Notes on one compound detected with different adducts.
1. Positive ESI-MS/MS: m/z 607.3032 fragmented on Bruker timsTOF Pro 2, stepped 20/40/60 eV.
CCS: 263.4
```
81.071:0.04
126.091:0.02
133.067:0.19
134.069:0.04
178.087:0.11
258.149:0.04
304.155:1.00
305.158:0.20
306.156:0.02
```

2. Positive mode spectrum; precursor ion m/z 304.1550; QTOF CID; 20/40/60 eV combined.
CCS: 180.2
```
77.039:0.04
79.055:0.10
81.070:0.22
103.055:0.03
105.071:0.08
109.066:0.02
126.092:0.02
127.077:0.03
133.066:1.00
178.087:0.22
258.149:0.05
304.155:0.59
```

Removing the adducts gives 303.1480 from 607.3032 as [2M+H]+, 303.1477 from 304.1550 as [M+H]+.
- Composition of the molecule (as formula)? C17H21NO4
- Fragmentation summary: from the [2M+H]+ precursor, 304.155 C17H22NO4+; 258.149 C16H20NO2+; 178.087 C10H12NO2+; 133.067 C9H9O+; 81.071 C6H9+
- 2D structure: O=C(Cc1ccc2c(c1)CCO2)NC1CCC(C(=O)O)CC1
- Compound: 4-[2-(2,3-dihydro-1-benzofuran-5-yl)acetamido]cyclohexane-1-carboxylic acid
